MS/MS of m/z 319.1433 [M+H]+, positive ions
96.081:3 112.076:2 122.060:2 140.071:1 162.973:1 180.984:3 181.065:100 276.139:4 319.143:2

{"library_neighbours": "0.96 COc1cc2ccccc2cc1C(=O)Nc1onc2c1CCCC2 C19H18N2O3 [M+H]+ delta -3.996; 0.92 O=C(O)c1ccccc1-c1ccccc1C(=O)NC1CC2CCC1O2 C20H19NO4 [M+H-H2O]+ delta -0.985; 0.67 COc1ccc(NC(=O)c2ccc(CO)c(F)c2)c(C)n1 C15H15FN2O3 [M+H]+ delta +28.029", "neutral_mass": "318.1368", "candidate_formulas": "C20H18N2O2 (-2.5 ppm), C13H23F4O2P (-3.6 ppm), C13H23FN4S2 (+3.8 ppm), C14H23ClF4O (-4.2 ppm); 21 CHNOPSFCl formulas within 5 ppm", "formula": "C20H18N2O2", "fragments": "181.065 C13H9O+", "groups": "amide, benzene ring", "smiles": "O=C(Nc1onc2c1CCCC2)c1ccc(-c2ccccc2)cc1", "instrument": "Orbitrap ID-X", "collision_energy": "NCE 30"}
